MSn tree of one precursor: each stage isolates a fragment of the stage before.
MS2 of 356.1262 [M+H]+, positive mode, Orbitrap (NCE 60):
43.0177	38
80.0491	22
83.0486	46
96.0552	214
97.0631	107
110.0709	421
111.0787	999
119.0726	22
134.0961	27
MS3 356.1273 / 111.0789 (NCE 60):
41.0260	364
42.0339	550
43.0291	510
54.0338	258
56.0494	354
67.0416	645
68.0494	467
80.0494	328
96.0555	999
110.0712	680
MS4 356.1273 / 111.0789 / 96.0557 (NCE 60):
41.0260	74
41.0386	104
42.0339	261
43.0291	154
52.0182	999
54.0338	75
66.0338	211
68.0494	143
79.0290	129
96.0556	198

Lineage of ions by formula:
C15H22N3O5S+, minus C10H13O5S gives C5H9N3+, minus CH3 gives C4H6N3+
Formula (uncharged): C15H21N3O5S. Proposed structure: CCCC(C)c1cc(NS(=O)(=O)c2cc(C(=O)OC)oc2C)n[nH]1.
